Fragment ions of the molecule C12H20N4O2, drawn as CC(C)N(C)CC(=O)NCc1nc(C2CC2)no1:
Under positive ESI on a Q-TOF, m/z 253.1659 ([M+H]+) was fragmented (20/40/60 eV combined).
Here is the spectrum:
86.0968 100
140.0826 9
143.1182 6
211.1196 29
253.1663 80
